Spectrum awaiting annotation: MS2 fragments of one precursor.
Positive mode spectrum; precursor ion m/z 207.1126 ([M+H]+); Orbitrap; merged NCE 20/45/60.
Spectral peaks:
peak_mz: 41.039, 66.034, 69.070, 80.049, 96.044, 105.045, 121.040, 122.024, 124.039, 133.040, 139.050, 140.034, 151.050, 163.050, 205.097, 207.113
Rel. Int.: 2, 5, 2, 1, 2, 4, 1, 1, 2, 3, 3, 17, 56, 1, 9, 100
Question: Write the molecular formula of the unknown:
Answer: C11H14N2O2
Question: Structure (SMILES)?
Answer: N1(c2cc(C(=O)O)ccn2)CCC(C)C1
Question: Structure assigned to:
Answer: 2-(3-methylpyrrolidin-1-yl)pyridine-4-carboxylic acid
